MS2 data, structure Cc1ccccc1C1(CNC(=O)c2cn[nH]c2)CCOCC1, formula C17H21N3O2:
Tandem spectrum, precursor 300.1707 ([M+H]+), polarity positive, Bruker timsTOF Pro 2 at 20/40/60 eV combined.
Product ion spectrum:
peakList = [
    (95.0246, 1000),
    (105.0706, 349),
    (112.0513, 307),
    (128.0626, 193),
    (143.0863, 476),
    (171.1176, 230),
    (206.1546, 176),
    (300.1713, 312)
]
